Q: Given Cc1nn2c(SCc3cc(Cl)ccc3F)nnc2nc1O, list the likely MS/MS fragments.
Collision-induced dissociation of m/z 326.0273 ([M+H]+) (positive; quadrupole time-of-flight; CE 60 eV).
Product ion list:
peak_mz: 77.0390, abundance: 2, id: C6H5+
peak_mz: 83.0296, abundance: 9
peak_mz: 84.9856, abundance: 19
peak_mz: 107.0301, abundance: 42, id: C7H4F+
peak_mz: 108.0374, abundance: 24, id: C7H5F+
peak_mz: 111.0005, abundance: 3
peak_mz: 116.9902, abundance: 9
peak_mz: 124.0768, abundance: 4
peak_mz: 143.0069, abundance: 100
peak_mz: 155.0264, abundance: 6
CCS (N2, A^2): 168.2
